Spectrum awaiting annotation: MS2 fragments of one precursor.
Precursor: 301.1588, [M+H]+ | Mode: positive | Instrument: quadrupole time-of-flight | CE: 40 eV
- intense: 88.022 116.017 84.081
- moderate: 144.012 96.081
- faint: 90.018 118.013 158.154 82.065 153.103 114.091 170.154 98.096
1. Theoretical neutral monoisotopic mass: 300.1508
2. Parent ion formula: C14H25N2O3S+
3. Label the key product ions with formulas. 116.017 C4H6NOS+; 88.022 C3H6NS+; 84.081 C5H10N+
4. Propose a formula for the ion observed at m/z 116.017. C4H6NOS+
5. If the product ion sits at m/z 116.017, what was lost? C10H19NO2
6. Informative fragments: 84.081 = tetrahydropyridinium (piperidine type)
7. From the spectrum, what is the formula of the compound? C14H24N2O3S
8. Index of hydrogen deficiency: 4
9. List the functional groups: amide; lactam; thioether; piperidine
10. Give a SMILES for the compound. CC(C)COC1CCN(C(=O)CN2CSCC2=O)CC1
11. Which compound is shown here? 3-{2-[4-(2-methylpropoxy)piperidin-1-yl]-2-oxoethyl}-1,3-thiazolidin-4-one
